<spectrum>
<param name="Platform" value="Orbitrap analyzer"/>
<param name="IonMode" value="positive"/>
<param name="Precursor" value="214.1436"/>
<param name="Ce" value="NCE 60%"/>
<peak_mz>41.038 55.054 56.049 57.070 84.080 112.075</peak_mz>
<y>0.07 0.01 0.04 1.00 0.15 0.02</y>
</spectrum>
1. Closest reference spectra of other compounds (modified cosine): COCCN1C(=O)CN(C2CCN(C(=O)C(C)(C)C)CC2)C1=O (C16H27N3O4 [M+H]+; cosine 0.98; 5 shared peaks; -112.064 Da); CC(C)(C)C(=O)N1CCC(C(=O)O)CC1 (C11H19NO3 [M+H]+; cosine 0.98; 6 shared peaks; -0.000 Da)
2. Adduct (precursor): [M+H]+
3. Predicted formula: C11H19NO3
4. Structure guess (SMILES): CC(C)(C)C(=O)N1CCCC(C(=O)O)C1
